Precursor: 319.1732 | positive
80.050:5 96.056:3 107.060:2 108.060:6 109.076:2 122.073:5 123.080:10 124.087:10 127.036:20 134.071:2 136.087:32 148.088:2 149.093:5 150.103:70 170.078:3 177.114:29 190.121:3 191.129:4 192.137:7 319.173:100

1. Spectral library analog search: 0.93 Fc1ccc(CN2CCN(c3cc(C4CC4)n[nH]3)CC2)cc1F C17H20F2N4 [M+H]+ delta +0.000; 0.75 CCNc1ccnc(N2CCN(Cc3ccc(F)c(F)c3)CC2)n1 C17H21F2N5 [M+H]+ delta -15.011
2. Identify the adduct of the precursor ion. [M+H]+
3. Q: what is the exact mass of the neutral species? 318.1656
4. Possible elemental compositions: C17H20F2N4 (+1.0 ppm), C19H26O2S (+1.8 ppm), C16H24F2O4 (+5.2 ppm), C12H26F3N2O2P (-7.8 ppm), C13H26ClF3N2O (-8.3 ppm); 29 CHNOPSFCl formulas within 10 ppm
5. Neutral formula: C17H20F2N4
6. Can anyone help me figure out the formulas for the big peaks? 177.114 C9H13N4+; 150.103 C8H12N3+; 136.087 C7H10N3+; 127.036 C7H5F2+; 123.080 C6H9N3+
7. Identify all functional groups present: tertiary amine, benzene ring, piperazine, pyrazole, aryl fluoride
8. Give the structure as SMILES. c1ccc(F)c(CN2CCN(c3cc(C4CC4)n[nH]3)CC2)c1F
9. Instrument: Bruker timsTOF Pro 2
10. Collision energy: 20/40/60 eV combined
11. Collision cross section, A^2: 172.6
